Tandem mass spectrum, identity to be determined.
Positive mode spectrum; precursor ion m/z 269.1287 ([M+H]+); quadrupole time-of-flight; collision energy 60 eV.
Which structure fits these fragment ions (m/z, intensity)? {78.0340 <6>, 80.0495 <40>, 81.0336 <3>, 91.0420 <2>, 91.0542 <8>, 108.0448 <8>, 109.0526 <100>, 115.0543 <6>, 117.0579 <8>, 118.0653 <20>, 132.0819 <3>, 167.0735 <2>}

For [M+H]+ the neutral molecule weighs 269.1287 - 1.0073 = 268.1214.
20 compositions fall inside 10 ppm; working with C16H16N2O2 (+0.9 ppm; RDBE 10).
Main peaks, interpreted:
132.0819 C9H10N+, loss of C7H7NO2
118.0653 C8H8N+, loss of C8H9NO2
117.0579 C8H7N+, loss of C8H10NO2
115.0543 C9H7+, loss of C7H10N2O2
109.0526 C6H7NO+, loss of C10H10NO
108.0448 C6H6NO+, loss of C10H11NO
91.0542 C7H7+, loss of C9H10N2O2; benzyl/tropylium
80.0495 C5H6N+, loss of C11H11NO2
78.0340 C5H4N+, loss of C11H13NO2
Putative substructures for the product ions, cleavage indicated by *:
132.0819 *N1c2ccccc2CC1C
118.0653 *C1Cc2ccccc2N1*
117.0579 *C1Cc2ccccc2N1*
115.0543 *c1ccccc1CC(*)C
Structure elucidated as c1ccc2c(c1)CC(C)N2C(=O)c1ccn(C)c(=O)c1; its formula is C16H16N2O2.
